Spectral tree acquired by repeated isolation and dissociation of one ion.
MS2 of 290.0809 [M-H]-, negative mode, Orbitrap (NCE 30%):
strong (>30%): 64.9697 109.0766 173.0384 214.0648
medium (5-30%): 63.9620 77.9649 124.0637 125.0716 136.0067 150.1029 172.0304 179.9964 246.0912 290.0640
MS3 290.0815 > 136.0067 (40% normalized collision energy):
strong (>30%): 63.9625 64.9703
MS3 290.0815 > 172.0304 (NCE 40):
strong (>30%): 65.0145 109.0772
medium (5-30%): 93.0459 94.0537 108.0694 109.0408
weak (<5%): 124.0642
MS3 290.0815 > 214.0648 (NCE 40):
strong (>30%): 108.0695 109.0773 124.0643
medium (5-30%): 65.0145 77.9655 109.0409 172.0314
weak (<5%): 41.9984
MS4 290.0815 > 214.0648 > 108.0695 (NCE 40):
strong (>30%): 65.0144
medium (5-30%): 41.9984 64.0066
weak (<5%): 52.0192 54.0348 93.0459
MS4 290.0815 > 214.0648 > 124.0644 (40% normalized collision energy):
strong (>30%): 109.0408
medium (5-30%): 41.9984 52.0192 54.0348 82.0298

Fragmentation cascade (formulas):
C10H16N3O5S- -(C7H10N2O2)-> C3H6NO3S-
C10H16N3O5S- -(C4H8NO3)-> C6H8N2O2S-
C10H16N3O5S- -(C2H4O3)-> C8H12N3O2S- -(C2H4NO2S)-> C6H8N2-
FORMULA	C10H17N3O5S
SMILES	COCC(NS(=O)(=O)c1cnc(C(C)C)[nH]1)C(=O)O
